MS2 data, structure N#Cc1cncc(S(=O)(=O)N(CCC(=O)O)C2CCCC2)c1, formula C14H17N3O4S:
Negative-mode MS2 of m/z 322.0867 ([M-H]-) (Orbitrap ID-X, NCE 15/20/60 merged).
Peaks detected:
**moderate (5-30%)** 63.962 64.970 103.030 118.041 121.994 149.989 322.087
**intense (30-100%)** 250.065
